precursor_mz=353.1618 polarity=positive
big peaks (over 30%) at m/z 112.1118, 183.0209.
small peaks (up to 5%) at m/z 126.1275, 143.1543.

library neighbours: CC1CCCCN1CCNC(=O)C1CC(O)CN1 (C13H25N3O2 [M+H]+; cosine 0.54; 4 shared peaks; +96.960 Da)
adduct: [M+H]+
candidate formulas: C18H25ClN2O3 (-2.4 ppm), C10H22FN8O3P (+2.5 ppm), C19H28O2S2 (+4.1 ppm), C16H24ClF3N2O (+4.5 ppm); 30 CHNOPSFCl formulas within 5 ppm
formula: C18H25ClN2O3
smiles: CNCCC1CCN(C(=O)Cc2cc(Cl)c3c(c2)OCCO3)CC1
instrument: Orbitrap ID-X
collision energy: 45% (normalized)
